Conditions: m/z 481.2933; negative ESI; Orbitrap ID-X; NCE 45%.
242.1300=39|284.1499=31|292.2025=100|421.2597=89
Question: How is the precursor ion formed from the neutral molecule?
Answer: [M-H]-
Question: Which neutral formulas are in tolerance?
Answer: C26H38N6O3 (+0.1 ppm), C17H40FN10O3P (-0.2 ppm), C20H44Cl2N8O (-1.9 ppm), C21H38F4N6O2 (+2.8 ppm); 50 CHNOPSFCl formulas within 5 ppm
Question: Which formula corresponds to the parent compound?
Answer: C26H38N6O3
Question: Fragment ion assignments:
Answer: 421.2597 C25H33N4O2-, 292.2025 C16H26N3O2-, 242.1300 C14H16N3O-
Question: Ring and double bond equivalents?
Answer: 11
Question: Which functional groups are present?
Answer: amide, guanidine, benzene ring
Question: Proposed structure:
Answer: NC(=O)C(Cc1ccccc1)NC(=O)C(CCCN=C(N)N)NC(=O)C12CC3CC(CC(C3)C1)C2
